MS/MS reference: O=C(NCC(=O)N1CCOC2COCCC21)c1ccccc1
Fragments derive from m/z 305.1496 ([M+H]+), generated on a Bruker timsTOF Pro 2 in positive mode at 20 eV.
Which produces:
144.1027 : 1.00 [C7H14NO2+]
162.0558 : 0.37 [C9H8NO2+]
105.0343 : 0.25 [C7H5O+]
134.0609 : 0.17 [C8H8NO+]
305.1509 : 0.04 [C16H21N2O4+]
287.1398 : 0.03 [C16H19N2O3+]
CCS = 174.2
